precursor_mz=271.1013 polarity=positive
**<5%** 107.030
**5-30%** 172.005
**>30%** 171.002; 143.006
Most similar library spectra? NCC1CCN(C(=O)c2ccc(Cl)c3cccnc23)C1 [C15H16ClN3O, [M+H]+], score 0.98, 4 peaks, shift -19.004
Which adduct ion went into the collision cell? [M+H]+
Proposed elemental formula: C13H16ClFN2O
Structure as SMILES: Cc1cc(C(=O)N2CCC(CN)C2)c(Cl)cc1F
Common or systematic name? 1-[1-(2-chloro-4-fluoro-5-methylbenzoyl)pyrrolidin-3-yl]methanamine
Instrument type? Bruker timsTOF Pro 2
Collision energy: 40 eV
CCS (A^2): 160.7
